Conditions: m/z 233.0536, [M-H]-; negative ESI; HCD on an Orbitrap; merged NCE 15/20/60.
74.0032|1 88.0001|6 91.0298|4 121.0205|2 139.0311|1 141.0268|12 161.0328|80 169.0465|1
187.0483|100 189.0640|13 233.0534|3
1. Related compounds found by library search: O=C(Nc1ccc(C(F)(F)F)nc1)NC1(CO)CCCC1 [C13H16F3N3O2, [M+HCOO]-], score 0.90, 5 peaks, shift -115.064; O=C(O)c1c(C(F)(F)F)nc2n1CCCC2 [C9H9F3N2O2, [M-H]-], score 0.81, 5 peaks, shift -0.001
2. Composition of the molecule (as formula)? C9H9F3N2O2
3. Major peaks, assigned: 189.0640 C8H8F3N2-; 187.0483 C8H6F3N2-; 161.0328 C6H4F3N2-; 141.0268 C6H3F2N2-; 91.0298 C5H3N2-
4. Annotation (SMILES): c12nc(C(F)(F)F)cn1CCCC2C(=O)O
5. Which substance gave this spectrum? 2-(trifluoromethyl)-5H,6H,7H,8H-imidazo[1,2-a]pyridine-8-carboxylic acid
